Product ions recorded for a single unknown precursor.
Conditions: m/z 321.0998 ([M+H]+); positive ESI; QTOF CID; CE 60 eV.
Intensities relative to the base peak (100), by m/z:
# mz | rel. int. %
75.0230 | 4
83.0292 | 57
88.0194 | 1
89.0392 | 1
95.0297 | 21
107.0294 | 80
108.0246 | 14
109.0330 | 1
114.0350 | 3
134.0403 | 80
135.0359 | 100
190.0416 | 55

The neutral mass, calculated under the [M+H]+ assumption, is 321.0998 - 1.0073 = 320.0925 Da.
Formula: C14H13FN4O4, +1.4 ppm, RDBE 10 (one of 74 candidates at 10 ppm).
Fragment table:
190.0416 C9H5FN3O+, loss of C5H9NO3
95.0297 C6H4F+, loss of C8H10N4O4
75.0230 C6H3+, loss of C8H11FN4O4
Bond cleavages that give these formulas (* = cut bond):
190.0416 *C(=O)c1cnn(-c2ccc(F)cc2)n1
95.0297 *c1ccc(F)cc1
75.0230 *c1ccc(*)cc1
ID: O=C(O)C1CN(C(=O)c2cnn(-c3ccc(F)cc3)n2)CCO1  FORMULA: C14H13FN4O4
